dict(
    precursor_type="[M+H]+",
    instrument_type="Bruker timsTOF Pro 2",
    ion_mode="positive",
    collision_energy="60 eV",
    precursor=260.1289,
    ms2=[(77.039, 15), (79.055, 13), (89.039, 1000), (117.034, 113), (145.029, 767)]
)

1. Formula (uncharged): C15H17NO3
2. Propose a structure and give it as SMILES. CC1(CO)CCCN1C(=O)c1coc2ccccc12
